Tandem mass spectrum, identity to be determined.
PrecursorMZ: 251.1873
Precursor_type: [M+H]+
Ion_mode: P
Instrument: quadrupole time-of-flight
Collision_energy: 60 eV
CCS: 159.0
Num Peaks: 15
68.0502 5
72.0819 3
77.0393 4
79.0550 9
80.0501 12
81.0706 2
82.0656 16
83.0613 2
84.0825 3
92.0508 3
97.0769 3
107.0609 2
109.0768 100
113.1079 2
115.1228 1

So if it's [M+H]+, the molecule itself is 251.1873 - 1.0073 = 250.1800 Da.
Exam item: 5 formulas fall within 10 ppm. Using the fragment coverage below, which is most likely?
C10H23FN4O2 -1.9 ppm, 82%
C13H22N4O +2.6 ppm, 100%
C11H27N2O2P -4.0 ppm, 6%
C12H27ClN2O -4.7 ppm, 3%
C12H26O5 +8.0 ppm, 0%
Best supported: C13H22N4O, mass error +2.6 ppm, RDBE 5.
How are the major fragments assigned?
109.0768 C6H9N2+, loss of C7H14N2O
82.0656 C5H8N+, loss of C8H15N3O
80.0501 C5H6N+, loss of C8H17N3O
79.0550 C6H7+, loss of C7H16N4O
68.0502 C4H6N+, loss of C9H17N3O
The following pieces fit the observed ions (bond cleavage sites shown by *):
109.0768 *Cn1nc(C)cc1C
Confirmed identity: 2-(3,5-dimethyl-1H-pyrazol-1-yl)-1-(4-ethylpiperazin-1-yl)ethan-1-one, C13H22N4O, CCN1CCN(C(=O)Cn2nc(C)cc2C)CC1
